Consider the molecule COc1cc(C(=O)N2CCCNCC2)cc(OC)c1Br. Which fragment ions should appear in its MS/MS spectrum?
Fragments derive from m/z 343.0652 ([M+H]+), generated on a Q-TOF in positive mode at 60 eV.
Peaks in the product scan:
Peak|mass/charge|intensity
1|78.047|30
2|80.064|10
3|93.033|9
4|107.050|7
5|108.058|37
6|146.945|14
7|154.949|83
8|156.929|23
9|169.937|64
10|184.924|100
11|186.975|12
12|199.947|73
13|214.972|14
